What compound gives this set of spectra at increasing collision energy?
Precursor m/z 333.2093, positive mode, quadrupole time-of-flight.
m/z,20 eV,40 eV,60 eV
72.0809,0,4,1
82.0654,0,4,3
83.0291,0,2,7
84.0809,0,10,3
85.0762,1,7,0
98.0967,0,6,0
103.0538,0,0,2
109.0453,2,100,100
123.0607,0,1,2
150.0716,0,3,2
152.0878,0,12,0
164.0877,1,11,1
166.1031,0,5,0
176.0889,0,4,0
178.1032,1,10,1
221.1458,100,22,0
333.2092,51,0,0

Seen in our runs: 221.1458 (C13H18FN2+) tops the low-energy scan, 109.0453 (C7H6F+) tops the high-energy scan.
- What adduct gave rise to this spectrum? [M+H]+
- Formula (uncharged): C18H25FN4O
- Can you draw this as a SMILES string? c1cc(CN2CCCN(Cc3nc(CCC)no3)CC2)ccc1F
